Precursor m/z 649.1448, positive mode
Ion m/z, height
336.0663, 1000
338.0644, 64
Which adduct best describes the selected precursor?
[2M+Na]+
Chemical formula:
C17H15NO3S
Give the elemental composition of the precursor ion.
C34H30N2NaO6S2+
Major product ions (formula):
336.0663 C17H15NNaO3S+
MS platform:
Bruker timsTOF Pro 2
Collision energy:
20 eV
Collision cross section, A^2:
243.9
